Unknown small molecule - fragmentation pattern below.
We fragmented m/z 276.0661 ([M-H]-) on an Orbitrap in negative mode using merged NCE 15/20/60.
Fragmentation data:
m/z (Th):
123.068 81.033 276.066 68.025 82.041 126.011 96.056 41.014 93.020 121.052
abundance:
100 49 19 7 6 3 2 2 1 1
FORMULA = C12H12ClN5O
SMILES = O=C(Nc1ccccc1Cl)N1CCn2cnnc2C1
